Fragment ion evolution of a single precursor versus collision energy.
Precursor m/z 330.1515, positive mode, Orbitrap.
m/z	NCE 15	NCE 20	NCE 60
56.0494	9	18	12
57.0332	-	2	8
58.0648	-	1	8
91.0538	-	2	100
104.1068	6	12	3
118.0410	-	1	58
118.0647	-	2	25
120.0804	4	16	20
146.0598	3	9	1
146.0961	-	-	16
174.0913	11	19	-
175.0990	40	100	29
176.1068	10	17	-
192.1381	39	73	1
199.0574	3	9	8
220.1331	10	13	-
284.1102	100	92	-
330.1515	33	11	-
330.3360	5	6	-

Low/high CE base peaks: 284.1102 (C17H18NOS+) / 91.0538 (C7H7+).
adduct: [M+H]+
formula: C19H23NO2S
smiles: CCOCCCNC(=O)C(Sc1ccccc1)c1ccccc1
name: N-(3-ethoxypropyl)-2-phenyl-2-(phenylsulfanyl)acetamide
